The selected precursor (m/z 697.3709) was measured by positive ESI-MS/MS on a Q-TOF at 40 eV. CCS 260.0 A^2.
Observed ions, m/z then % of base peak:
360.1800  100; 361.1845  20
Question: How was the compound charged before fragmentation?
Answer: [2M+Na]+
Question: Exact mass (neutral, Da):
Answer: 337.1903
Question: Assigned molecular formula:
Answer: C19H23N5O
Question: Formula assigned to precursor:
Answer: C38H46N10NaO2+
Question: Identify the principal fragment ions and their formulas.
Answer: 360.1800 C19H23N5NaO+
Question: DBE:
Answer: 11
